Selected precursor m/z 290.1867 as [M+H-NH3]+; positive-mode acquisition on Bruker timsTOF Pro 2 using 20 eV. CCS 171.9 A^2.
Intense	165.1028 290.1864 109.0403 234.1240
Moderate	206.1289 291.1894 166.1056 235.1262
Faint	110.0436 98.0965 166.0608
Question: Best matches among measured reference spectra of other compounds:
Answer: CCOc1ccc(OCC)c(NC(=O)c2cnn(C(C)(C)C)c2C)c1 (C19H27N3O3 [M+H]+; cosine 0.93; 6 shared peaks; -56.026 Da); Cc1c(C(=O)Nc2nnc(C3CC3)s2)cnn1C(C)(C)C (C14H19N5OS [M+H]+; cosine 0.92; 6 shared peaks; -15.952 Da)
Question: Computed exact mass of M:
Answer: 306.2056
Question: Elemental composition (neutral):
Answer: C16H26N4O2
Question: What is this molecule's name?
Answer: 2-[1-(1-tert-butyl-5-methyl-1H-pyrazol-4-yl)-N-cyclopentylformamido]acetamide
Question: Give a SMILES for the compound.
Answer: Cc1c(C(=O)N(CC(N)=O)C2CCCC2)cnn1C(C)(C)C
